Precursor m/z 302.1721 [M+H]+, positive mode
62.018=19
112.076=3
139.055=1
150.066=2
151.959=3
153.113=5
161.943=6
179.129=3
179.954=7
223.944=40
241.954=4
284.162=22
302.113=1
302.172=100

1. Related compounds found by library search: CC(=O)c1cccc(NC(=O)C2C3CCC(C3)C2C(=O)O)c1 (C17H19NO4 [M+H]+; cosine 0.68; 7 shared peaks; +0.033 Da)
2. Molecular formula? C14H19N7O
3. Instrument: Orbitrap ID-X
4. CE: NCE 20%
